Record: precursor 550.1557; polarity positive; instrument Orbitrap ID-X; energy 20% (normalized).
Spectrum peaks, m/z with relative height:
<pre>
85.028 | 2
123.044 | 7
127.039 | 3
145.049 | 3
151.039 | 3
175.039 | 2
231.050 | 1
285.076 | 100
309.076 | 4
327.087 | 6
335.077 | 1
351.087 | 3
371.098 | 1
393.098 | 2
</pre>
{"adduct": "[M+NH4]+", "formula": "C25H24O13", "groups": "carboxylic acid; ester; alcohol; glycoside; benzene ring", "smiles": "O=C(O)CC(=O)OCC1OC(Oc2ccc3c(c2)OCC2c4cc5c(cc4OC32)OCO5)C(O)C(O)C1O", "name": "(-)-Maackiain-3-O-glucosyl-6''-O-malonate"}
